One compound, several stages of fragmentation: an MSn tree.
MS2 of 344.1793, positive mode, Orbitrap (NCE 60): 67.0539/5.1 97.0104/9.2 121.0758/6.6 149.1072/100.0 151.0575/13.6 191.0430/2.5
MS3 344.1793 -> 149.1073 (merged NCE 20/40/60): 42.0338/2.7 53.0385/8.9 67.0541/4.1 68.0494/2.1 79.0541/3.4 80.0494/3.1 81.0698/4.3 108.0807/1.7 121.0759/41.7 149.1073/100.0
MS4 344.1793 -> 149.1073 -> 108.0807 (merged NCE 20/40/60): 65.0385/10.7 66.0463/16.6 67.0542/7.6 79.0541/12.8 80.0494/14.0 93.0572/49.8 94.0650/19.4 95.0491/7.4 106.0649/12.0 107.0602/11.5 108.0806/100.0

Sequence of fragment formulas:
C19H26N3OS+ -(C10H13NOS)-> C9H13N2+ -(C2H3N)-> C7H10N+
Give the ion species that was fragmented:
[M+H]+
Identify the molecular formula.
C19H25N3OS
Structure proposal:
Cn1nc(CNC(=O)C2(c3cccs3)CCCC2)c2c1CCCC2
